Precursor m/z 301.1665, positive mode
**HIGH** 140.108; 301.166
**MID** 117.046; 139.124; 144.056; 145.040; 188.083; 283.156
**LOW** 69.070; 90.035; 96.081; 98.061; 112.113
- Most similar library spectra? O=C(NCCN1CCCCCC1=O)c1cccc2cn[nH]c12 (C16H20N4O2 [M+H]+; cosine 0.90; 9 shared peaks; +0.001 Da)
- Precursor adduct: [M+H]+
- Composition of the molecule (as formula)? C16H20N4O2
- Annotate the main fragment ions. 283.156 C16H19N4O+; 145.040 C8H5N2O+; 140.108 C8H14NO+
- SMILES: O=C(NCCN1CCCCCC1=O)c1cn2ccccc2n1
- MS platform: Bruker timsTOF Pro 2
- Energy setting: 20/40/60 eV combined
- CCS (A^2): 169.9
